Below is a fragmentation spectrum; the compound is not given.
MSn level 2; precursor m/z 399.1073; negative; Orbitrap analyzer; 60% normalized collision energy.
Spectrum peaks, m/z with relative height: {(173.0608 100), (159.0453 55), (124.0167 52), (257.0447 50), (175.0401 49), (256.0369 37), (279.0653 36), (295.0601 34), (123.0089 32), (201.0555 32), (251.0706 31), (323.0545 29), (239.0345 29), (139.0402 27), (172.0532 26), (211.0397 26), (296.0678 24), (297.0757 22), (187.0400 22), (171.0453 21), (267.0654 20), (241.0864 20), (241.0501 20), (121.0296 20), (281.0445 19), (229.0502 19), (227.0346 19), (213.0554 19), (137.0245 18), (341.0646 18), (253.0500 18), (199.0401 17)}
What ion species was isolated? [M-H]-
Best-matching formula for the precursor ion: C21H19O8-
Main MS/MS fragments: 295.0601 C17H11O5-; 279.0653 C17H11O4-; 257.0447 C14H9O5-; 256.0369 C14H8O5-; 175.0401 C10H7O3-; 173.0608 C11H9O2-; 159.0453 C10H7O2-; 124.0167 C6H4O3-
Assignment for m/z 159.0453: C10H7O2-
Product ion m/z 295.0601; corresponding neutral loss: C4H8O3
Neutral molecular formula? C21H20O8
double_bond_equivalents: 12
Canonical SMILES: COc1cc(C2c3cc4c(c(O)c3CC3COC(=O)C32)OCO4)cc(OC)c1O
Identity: 4-hydroxy-9-(4-hydroxy-3,5-dimethoxy-phenyl)-5a,6,8a,9-tetrahydro-5H-isobenzofuro[6,5-f][1,3]benzodioxol-8-one
